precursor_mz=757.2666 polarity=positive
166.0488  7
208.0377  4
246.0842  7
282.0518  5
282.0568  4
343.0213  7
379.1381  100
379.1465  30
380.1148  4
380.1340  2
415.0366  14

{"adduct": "[2M+H]+", "formula": "C18H17F3N4O2", "precursor_ion": "C36H35F6N8O4+", "fragments": "379.1381 C18H18F3N4O2+", "groups": "amide, pyridine, pyrrolidine, trifluoromethyl, alkyne", "smiles": "n1ccccc1-c1noc(C2(C(F)(F)F)CCN(C(=O)C#CC(C)C)C2)n1", "instrument": "Bruker timsTOF Pro 2", "collision_energy": "40 eV", "ccs": "250.9"}
